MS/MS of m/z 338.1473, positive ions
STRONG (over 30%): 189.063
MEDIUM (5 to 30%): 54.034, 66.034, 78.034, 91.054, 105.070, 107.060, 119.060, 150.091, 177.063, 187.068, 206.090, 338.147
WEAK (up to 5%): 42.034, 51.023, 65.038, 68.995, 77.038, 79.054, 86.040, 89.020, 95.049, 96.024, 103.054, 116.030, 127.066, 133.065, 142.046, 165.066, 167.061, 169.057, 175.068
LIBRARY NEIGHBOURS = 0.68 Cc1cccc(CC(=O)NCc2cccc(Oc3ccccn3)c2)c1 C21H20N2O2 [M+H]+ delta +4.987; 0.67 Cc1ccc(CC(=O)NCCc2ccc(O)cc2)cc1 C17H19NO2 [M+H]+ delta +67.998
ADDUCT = [M+H]+
CANDIDATE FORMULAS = C17H18F3N3O (-0.5 ppm), C15H23N5S2 (+1.6 ppm), C14H19N5O5 (+4.2 ppm); 22 CHNOPSFCl formulas within 5 ppm
FORMULA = C17H18F3N3O
PRECURSOR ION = C17H19F3N3O+
DIAGNOSTIC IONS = 91.054 = benzyl/tropylium
SMILES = c1(CCC(=O)NCCc2nc(C)cc(C(F)(F)F)n2)ccccc1
INSTRUMENT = Orbitrap ID-X, MSn scans merged into one pseudo-MS2
COLLISION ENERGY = merged NCE 20/30/40/60
